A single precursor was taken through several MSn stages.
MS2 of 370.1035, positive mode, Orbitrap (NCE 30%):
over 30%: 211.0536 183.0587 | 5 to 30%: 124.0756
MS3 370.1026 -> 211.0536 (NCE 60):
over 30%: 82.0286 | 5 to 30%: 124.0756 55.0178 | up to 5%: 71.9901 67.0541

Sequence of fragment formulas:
C16H18F2N3O3S+ -(C7H7F2NO)-> C9H11N2O2S+
Adduct	[M+H]+
Formula	C16H17F2N3O3S
Class	Anilides
Smiles	CCCc1cc(=O)[nH]c(SCC(=O)Nc2ccc(OC(F)F)cc2)n1
Name	MMP-9-IN-1
